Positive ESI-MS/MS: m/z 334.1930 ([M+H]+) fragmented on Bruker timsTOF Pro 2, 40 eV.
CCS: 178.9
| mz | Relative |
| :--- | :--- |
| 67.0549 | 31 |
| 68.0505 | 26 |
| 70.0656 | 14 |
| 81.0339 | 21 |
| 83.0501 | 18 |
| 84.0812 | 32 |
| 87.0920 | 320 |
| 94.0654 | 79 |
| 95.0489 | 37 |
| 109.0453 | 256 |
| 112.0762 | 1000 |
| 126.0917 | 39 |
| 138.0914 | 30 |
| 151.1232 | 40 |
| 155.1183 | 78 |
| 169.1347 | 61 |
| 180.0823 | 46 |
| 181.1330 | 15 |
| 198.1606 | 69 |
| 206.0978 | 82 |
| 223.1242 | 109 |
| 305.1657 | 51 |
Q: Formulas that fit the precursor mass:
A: C18H24FN3O2 (+1.4 ppm), C15H25F2N3O3 (-2.0 ppm), C12H26F3N3O4 (-5.5 ppm), C16H23F4N3 (+8.7 ppm); 25 CHNOPSFCl formulas within 10 ppm
Q: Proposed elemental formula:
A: C18H24FN3O2
Q: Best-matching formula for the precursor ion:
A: C18H25FN3O2+
Q: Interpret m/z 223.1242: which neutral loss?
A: C6H9NO
Q: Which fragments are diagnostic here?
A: 109.0453 = fluorobenzyl
Q: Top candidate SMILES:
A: O=C1CCC(N2CCN(C(=O)Cc3cccc(F)c3)CC2)CCN1
